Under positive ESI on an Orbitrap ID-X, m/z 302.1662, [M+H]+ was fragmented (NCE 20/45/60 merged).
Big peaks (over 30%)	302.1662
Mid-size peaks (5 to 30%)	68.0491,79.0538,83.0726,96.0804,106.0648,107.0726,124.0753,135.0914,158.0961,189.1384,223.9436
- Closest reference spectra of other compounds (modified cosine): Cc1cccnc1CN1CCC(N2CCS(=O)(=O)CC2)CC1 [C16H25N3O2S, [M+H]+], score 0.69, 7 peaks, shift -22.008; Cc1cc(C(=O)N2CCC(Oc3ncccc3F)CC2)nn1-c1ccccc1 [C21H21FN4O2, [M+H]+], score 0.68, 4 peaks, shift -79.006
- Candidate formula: C17H20FN3O
- Fragment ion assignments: 189.1384 C12H17N2+, 135.0914 C8H11N2+, 107.0726 C7H9N+
- Contained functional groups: tertiary amine; pyridine; pyrrolidine; aryl fluoride
- In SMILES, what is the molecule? Cc1cccc(CN2CCC(COc3ccc(F)cn3)C2)n1
